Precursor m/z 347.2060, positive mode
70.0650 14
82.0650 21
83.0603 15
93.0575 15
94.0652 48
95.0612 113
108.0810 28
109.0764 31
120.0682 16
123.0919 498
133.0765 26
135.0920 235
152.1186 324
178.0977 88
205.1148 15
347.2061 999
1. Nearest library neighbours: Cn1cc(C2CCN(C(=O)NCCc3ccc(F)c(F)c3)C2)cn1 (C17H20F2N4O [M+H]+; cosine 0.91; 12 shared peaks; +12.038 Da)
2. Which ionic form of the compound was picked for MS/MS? [M+H]+
3. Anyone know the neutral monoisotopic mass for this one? 346.1980
4. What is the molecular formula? C16H25F3N4O
5. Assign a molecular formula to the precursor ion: C16H26F3N4O+
6. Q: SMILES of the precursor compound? Cn1cc(C2CCN(C(=O)NC(CC(C)(C)C)C(F)(F)F)C2)cn1
7. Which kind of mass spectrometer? Bruker timsTOF Pro 2
8. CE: stepped 20/40/60 eV
9. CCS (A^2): 183.5
